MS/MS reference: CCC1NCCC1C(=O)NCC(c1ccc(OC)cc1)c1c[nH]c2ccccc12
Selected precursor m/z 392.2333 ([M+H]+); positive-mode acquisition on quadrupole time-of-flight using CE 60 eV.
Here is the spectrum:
<Mz>121.0652 126.0917 133.0609 148.0763 158.0628 218.0955 219.1040 235.0989</Mz>
<int>72 96 100 65 69 88 52 58</int>
CCS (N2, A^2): 202.4
